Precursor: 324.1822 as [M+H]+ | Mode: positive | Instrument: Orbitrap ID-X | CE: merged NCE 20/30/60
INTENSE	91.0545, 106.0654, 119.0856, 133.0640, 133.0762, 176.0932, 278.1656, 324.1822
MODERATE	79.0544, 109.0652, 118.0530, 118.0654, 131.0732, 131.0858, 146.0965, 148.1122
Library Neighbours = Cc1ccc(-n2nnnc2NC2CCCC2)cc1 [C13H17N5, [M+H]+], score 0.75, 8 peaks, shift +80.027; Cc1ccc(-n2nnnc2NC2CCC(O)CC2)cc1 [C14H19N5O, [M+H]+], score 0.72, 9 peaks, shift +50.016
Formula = C18H21N5O
Fragments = 176.0932 C8H10N5+, 148.1122 C10H14N+, 119.0856 C9H11+, 118.0654 C8H8N+, 91.0545 C7H7+
Groups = alcohol; benzene ring
Smiles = Cc1ccc(-n2nnnc2NCC(O)c2cc(C)cc(C)c2)cc1
